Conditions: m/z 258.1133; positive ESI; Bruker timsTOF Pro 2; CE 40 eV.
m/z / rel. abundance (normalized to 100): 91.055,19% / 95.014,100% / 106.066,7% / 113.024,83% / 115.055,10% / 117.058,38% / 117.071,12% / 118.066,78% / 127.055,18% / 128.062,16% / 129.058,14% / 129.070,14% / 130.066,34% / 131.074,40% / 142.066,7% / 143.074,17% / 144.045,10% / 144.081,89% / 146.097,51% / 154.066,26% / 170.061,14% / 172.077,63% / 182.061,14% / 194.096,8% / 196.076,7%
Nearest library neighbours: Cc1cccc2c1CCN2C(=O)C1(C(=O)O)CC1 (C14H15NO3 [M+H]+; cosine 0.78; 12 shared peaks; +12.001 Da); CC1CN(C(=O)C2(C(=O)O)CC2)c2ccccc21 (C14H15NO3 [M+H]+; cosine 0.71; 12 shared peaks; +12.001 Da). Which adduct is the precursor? [M+H]+. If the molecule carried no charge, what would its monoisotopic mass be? 257.1052. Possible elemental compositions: C8H21ClN3O2P (+0.1 ppm), C10H18F3NOS (-0.4 ppm), C15H15NO3 (+3.2 ppm); 20 CHNOPSFCl formulas within 10 ppm. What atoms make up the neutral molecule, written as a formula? C15H15NO3. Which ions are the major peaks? 172.077 C11H10NO+, 146.097 C10H12N+, 144.081 C10H10N+, 131.074 C9H9N+, 118.066 C8H8N+, 117.058 C8H7N+, 113.024 C5H5O3+, 95.014 C5H3O2+. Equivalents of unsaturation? 9. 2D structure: O=C(O)C1(C(=O)N2CC3(CC3)c3ccccc32)CC1.
